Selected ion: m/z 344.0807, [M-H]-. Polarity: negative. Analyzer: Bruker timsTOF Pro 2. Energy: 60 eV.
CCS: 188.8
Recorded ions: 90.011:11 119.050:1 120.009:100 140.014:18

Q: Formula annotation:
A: C15H12FN5O4
Q: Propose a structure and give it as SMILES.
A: C(CNC(=O)c1ccc([N+](=O)[O-])cc1F)c1nnc(-c2ccco2)[nH]1
